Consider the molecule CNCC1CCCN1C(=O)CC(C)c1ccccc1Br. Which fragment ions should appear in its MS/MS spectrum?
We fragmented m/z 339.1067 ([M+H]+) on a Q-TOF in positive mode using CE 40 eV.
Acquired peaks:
SMALL [0-5%]: m/z 103.0550 [C8H7+]
MEDIUM [5-30%]: m/z 84.0815 [C5H10N+], 104.0625 [C8H8+], 126.0921 [C7H12NO+], 168.9656 [C7H6Br+]
LARGE [30-100%]: m/z 182.9809 [C8H8Br+], 308.0656 [C15H19BrNO+]
Collision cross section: 164.8
